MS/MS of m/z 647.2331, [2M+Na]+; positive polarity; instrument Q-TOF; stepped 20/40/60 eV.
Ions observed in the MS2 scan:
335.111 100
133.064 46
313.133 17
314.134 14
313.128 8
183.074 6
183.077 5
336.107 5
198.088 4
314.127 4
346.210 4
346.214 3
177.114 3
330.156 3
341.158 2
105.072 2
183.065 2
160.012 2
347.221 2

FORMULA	C16H16N4O3
SMILES	Cc1ccc(C(=O)NCCn2cc(C#N)c(=O)[nH]c2=O)cc1C
NAME	N-[2-(5-cyano-2,4-dioxo-1,2,3,4-tetrahydropyrimidin-1-yl)ethyl]-3,4-dimethylbenzamide
